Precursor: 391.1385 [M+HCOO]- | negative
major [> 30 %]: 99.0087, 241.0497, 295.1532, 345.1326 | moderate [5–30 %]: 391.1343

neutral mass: 346.1416
formula: C19H22O6
neutral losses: CH2O2 (formic acid from the adduct) to 345.1326
class: Lignans, neolignans and related compounds > Aryltetralin lignans > 9,9p-dihydroxyaryltetralin lignans
np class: Shikimates and Phenylpropanoids > Lignans
smiles: COc1cc2c(cc1O)C(c1ccc(O)c(O)c1)C(CO)C(CO)C2
name: Isotaxiresinol
reported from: Taxus wallichiana, Taxus cuspidata, Taxus baccata
instrument: Orbitrap ID-X, MSn scans merged into one pseudo-MS2
collision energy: merged NCE 20/30/40/60
